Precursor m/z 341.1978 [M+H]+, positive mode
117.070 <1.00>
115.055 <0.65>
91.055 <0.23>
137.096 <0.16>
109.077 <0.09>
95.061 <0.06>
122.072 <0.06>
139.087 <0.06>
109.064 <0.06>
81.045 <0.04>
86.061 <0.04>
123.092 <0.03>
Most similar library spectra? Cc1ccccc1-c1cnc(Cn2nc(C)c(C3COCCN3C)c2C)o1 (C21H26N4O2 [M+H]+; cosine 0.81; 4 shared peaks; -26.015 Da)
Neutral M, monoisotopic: 340.1899
Formula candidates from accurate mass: C16H33FO2S2 (-0.2 ppm), C11H26ClFN8O (+0.9 ppm), C19H24N4O2 (+1.8 ppm), C16H30F2O3S (+6.3 ppm); 37 CHNOPSFCl formulas within 10 ppm
Proposed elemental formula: C19H24N4O2
Can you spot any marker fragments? 91.055 = benzyl/tropylium
Structure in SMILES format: CCn1cc(C2CN(C(=O)NC3CCc4ccccc43)CCO2)cn1
MS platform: Bruker timsTOF Pro 2
Energy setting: 60 eV
CCS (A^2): 176.3
